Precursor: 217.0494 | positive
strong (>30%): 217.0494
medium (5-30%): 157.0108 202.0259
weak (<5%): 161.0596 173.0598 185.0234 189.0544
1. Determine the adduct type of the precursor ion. [M+H]+
2. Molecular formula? C12H8O4
3. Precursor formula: C12H9O4+
4. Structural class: Furanocoumarins
5. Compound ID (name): methoxsalen
6. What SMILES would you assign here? COc1c2occc2cc2ccc(=O)oc12
7. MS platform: Orbitrap ID-X
8. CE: 20% (normalized)
